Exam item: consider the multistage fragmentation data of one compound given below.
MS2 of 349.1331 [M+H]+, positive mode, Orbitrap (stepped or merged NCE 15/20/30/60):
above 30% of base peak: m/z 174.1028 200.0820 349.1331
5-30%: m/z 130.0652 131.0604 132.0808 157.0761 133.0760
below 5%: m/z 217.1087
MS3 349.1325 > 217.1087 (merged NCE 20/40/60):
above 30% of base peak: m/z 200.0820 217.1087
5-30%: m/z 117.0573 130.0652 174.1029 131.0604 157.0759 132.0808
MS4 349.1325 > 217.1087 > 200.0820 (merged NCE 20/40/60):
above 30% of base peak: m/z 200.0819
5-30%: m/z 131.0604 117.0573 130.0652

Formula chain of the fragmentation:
C16H21N4O3S+ -(C5H8O2S)-> C11H13N4O+ -(H3N)-> C11H10N3O+
Q: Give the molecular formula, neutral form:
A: C16H20N4O3S
Q: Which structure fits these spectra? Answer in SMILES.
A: Cc1cc(NC(=O)NC2(C)CCS(=O)(=O)C2)nn1-c1ccccc1
